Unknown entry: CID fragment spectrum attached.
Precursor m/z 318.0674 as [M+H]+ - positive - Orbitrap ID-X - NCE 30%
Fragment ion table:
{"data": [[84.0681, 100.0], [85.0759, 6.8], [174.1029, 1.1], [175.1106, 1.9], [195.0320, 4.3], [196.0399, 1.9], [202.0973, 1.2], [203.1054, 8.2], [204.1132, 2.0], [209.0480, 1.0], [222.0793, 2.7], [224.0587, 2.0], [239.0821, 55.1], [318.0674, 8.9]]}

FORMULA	C12H16ClN3O3S
SMILES	Cc1c(OCC2=NCCN2)ccc(Cl)c1NS(C)(=O)=O
NAME	Dabuzalgron
